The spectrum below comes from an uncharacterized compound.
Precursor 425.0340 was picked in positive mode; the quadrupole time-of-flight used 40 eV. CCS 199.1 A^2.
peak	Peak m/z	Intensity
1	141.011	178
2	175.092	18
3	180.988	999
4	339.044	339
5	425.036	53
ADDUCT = [M+Na]+
FORMULA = C19H15ClN2O4S
NAME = ethyl 3-[(3-chloro-1-benzothiophen-2-yl)methyl]-6-methyl-4-oxo-3H,4H-furo[2,3-d]pyrimidine-5-carboxylate
SMILES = CCOC(=O)c1c(C)oc2ncn(Cc3sc4ccccc4c3Cl)c(=O)c12
